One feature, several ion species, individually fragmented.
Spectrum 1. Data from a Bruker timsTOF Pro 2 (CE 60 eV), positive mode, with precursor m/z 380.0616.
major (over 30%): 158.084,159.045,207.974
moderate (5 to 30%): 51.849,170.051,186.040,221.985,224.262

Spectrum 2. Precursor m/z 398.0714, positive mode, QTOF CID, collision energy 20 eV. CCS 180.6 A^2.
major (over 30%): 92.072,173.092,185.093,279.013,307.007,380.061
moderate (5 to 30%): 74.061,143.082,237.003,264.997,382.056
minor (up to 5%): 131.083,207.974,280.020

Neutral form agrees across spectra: 397.0649 from 380.0616 as [M+H-H2O]+, 397.0641 from 398.0714 as [M+H]+.
Provide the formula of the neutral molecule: C16H20BrN3O4. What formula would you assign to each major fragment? from the [M+H-H2O]+ precursor, 207.974 C9H7BrN+. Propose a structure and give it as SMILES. CC(=O)NC(Cc1c[nH]c2ccc(Br)cc12)C(=O)NC(CO)CO. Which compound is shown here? 3-(5-bromo-1H-indol-3-yl)-N-(1,3-dihydroxypropan-2-yl)-2-acetamidopropanamide.
